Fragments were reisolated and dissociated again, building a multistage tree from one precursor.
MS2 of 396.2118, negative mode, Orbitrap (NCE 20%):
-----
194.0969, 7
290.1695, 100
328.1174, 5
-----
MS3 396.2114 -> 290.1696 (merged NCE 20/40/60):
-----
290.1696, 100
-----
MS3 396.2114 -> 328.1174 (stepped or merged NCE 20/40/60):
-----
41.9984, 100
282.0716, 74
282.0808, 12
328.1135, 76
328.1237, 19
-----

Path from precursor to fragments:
C23H30N3OS- -(C7H6O)-> C16H24N3S-
1. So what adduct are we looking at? [M-H]-
2. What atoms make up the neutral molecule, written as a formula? C23H31N3OS
3. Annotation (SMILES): CN(C)C1CCCCC1NC(=S)NC(c1ccccc1)C(O)c1ccccc1
